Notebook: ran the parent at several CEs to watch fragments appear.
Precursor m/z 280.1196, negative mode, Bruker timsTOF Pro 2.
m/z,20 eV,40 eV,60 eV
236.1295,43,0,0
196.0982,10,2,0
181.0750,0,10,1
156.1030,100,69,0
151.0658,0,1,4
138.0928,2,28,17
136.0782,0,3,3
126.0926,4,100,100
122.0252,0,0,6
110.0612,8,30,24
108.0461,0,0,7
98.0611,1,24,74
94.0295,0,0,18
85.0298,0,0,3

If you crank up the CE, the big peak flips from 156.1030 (C8H14NO2-) to 126.0926 (C7H12NO-).
{"adduct": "[M-H]-", "formula": "C14H19NO5", "smiles": "CCC1OCCC1C(=O)N(C)Cc1ccc(C(=O)O)o1"}
